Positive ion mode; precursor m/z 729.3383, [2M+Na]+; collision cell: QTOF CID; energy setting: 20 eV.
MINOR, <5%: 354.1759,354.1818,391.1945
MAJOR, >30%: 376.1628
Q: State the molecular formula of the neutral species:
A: C20H23N3O3
